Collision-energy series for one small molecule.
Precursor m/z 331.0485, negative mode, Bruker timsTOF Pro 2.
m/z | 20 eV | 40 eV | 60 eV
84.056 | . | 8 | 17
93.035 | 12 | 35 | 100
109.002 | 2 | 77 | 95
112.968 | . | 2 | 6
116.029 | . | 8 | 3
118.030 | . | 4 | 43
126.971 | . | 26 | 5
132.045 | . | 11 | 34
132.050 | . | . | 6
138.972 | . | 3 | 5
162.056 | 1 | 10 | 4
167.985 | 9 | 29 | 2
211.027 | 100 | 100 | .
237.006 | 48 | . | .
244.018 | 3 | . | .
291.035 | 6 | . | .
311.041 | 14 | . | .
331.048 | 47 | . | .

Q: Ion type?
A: [M-H]-
Q: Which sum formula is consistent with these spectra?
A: C12H11F3N4O2S
Q: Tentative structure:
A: O=C(NCCNc1nnc(C(F)(F)F)s1)c1ccc(O)cc1
